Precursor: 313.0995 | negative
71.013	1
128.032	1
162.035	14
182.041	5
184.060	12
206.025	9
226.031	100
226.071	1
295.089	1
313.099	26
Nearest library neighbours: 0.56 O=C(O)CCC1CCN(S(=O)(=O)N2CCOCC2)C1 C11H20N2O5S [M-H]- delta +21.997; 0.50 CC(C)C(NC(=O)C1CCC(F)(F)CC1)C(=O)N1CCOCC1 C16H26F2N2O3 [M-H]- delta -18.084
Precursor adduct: [M-H]-
Monoisotopic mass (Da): 314.1078
Formula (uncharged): C14H16F2N2O4
Suggested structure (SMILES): O=C(CC(C(=O)O)N1CCOCC1)Nc1ccc(F)cc1F
Instrument: Orbitrap ID-X
CE: NCE 20
